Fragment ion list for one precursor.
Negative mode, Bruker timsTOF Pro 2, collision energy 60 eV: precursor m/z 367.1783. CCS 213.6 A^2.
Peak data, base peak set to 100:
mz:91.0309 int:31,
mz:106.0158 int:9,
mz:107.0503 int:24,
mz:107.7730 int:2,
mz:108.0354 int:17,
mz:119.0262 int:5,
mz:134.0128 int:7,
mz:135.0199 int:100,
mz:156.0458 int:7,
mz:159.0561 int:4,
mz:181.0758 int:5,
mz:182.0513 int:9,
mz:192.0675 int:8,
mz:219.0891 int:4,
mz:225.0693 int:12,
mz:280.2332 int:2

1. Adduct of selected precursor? [M-H]-
2. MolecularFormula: C20H24N4O3
3. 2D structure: Cc1ccc(Oc2ccc(NC(=O)N3CCN4CCOCC4C3)cn2)cc1
